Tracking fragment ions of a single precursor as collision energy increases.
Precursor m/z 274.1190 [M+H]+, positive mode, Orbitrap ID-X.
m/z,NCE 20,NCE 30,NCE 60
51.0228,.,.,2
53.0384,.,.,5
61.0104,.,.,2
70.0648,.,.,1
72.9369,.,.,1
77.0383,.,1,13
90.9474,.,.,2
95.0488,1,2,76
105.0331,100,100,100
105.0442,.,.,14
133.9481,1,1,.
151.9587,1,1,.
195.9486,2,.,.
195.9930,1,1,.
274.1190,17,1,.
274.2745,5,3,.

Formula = C14H15N3O3
Smiles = O=C(c1ccccc1)N1CCC(c2n[nH]c(=O)o2)CC1
